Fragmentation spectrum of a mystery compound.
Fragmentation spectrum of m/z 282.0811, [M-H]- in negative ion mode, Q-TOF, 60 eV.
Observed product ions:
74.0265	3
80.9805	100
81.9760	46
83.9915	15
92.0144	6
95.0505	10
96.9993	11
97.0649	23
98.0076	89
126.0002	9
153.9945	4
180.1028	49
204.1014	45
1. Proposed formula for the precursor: C13H16NO4S-
2. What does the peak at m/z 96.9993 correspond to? C4H3NS-
3. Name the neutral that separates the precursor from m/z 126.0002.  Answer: C8H12O3
4. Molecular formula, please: C13H17NO4S
5. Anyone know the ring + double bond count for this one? 6
6. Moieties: carboxylic acid, amide, thiophene
7. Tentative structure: O=C(COC1CCCCC1)Nc1cc(C(=O)O)cs1
